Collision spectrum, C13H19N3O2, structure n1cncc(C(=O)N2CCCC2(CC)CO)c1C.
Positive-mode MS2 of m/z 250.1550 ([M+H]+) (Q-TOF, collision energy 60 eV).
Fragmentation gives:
Dominant, over 30%: 121.0401 94.0292 93.0452 66.0345. Intermediate, 5 to 30%: 112.1124 96.0450 95.0862 95.0607 91.0548 84.0816 82.0661 77.0391.
CCS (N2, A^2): 158.2
